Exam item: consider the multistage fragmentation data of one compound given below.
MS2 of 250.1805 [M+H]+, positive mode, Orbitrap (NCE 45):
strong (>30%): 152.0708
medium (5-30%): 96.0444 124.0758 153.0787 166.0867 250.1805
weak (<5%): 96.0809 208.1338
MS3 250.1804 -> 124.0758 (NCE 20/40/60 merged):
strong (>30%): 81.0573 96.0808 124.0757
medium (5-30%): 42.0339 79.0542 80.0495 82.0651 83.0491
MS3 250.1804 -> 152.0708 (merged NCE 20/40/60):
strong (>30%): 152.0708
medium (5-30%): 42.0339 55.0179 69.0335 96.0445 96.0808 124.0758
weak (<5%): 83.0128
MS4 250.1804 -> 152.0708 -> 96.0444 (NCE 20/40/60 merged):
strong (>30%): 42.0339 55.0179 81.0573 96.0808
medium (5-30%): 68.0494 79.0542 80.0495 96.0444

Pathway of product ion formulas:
C15H24NO2+ -(C8H14O)-> C7H10NO+
C15H24NO2+ -(C7H14)-> C8H10NO2+ -(C3H4O)-> C5H6NO+
Q: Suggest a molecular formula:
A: C15H23NO2
Q: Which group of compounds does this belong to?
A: Methylpyridines
Q: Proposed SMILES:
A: c1(=O)c(C)c(O)[nH]c(CC=C(C)C)c1CCCC
